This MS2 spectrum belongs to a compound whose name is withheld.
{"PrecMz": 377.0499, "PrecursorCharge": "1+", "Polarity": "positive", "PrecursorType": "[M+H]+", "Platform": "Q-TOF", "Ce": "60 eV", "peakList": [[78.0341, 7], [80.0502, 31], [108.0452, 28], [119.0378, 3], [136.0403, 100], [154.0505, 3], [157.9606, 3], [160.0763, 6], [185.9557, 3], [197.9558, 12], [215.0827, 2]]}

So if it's [M+H]+, the molecule itself is 377.0499 - 1.0073 = 376.0426 Da.
The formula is C17H17BrN2O3 (+1.0 ppm, RDBE 10).
Fragment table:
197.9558 C7H5BrNO+, loss of C10H13NO2
136.0403 C7H6NO2+, loss of C10H12BrNO
108.0452 C6H6NO+, loss of C11H12BrNO2
80.0502 C5H6N+, loss of C12H12BrNO3
78.0341 C5H4N+, loss of C12H14BrNO3
Solution: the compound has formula C17H17BrN2O3 and SMILES CC1(C)CN(C(=O)c2coc(C3CC3)n2)c2ccc(Br)cc2O1.
